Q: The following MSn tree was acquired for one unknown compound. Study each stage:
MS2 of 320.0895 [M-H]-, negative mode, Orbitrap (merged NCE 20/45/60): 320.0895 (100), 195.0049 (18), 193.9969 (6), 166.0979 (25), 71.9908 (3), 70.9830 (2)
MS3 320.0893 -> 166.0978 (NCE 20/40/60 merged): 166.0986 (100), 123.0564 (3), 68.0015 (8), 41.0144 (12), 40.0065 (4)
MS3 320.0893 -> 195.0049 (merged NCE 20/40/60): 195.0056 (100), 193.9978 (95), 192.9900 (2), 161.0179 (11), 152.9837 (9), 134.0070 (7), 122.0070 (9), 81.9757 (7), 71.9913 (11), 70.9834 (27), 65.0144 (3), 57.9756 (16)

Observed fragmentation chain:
C15H18N3OS2- -(C7H11NO)-> C8H7N2S2-
What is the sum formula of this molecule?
C15H19N3OS2
Tentative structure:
Cc1ccc(-c2csc(NC(=O)CCC3CCNC3)n2)s1
Best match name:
N-[4-(5-methylthiophen-2-yl)-1,3-thiazol-2-yl]-3-(pyrrolidin-3-yl)propanamide
